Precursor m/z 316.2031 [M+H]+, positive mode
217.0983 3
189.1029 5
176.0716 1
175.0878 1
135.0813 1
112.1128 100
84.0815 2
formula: C18H25N3O2
fragments: 217.0983 C12H13N2O2+; 189.1029 C11H13N2O+; 112.1128 C7H14N+
groups: tertiary amine, benzene ring
smiles: CCCN(Cc1nc(COc2cc(C)cc(C)c2)no1)C1CC1
name: N-({3-[(3,5-dimethylphenoxy)methyl]-1,2,4-oxadiazol-5-yl}methyl)-N-propylcyclopropanamine
instrument: Bruker timsTOF Pro 2
collision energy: 20 eV
